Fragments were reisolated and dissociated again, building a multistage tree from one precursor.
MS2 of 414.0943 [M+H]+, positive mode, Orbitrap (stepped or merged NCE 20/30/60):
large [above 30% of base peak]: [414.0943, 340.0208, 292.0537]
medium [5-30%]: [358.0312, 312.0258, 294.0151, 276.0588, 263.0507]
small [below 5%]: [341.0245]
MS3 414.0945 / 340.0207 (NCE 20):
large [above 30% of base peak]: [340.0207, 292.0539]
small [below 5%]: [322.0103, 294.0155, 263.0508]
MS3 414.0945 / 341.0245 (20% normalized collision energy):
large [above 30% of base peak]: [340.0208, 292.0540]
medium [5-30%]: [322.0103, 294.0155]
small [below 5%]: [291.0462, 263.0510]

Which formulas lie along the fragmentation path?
C20H20N3O3S2+, minus C4H10O gives C16H10N3O2S2+
formula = C20H19N3O3S2
smiles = CC(C)(C)S(=O)(=O)c1cc2c(Nc3ccc4scnc4c3)ccnc2cc1O
